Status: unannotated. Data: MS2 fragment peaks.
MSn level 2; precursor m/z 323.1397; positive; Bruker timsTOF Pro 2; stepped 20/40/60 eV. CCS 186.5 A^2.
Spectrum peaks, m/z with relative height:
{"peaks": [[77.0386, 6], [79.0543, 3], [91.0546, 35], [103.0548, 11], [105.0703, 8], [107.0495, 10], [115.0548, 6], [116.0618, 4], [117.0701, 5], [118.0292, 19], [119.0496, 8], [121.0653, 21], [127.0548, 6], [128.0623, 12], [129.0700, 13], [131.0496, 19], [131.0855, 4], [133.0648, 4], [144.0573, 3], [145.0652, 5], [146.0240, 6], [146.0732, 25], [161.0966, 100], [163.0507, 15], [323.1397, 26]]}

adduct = [M+H]+
formula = C19H18N2O3
smiles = COc1cccc(C2CC(NC(=O)c3nccc4occc34)C2)c1
